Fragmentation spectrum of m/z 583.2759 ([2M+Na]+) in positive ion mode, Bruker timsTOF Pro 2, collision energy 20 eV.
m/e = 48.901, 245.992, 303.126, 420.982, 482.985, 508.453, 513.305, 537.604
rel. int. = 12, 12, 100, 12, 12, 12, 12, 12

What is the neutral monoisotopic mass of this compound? 280.1423
Molecular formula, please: C14H20N2O4
Precursor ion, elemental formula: C28H40N4NaO8+
Substructure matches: amide; morpholine
Candidate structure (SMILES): O(CC(=O)N1CCOCC12CCC2)Cc1ncc(C)o1
